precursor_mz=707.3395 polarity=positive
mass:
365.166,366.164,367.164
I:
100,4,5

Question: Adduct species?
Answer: [2M+Na]+
Question: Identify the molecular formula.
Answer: C20H26N2OS
Question: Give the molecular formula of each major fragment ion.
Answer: 365.166 C20H26N2NaOS+
Question: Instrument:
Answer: Bruker timsTOF Pro 2
Question: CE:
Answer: 40 eV
